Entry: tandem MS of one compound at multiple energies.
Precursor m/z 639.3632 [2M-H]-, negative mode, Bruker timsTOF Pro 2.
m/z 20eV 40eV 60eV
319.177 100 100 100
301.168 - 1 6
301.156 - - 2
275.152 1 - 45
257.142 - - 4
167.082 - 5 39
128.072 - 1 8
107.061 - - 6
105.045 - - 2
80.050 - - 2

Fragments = 319.177 C16H23N4O3-, 275.152 C14H19N4O2-, 167.082 C8H11N2O2-
Formula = C16H24N4O3
Smiles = CNC(=O)C1(NC(=O)c2n[nH]c3c2CC(C)OC3C)CCCC1
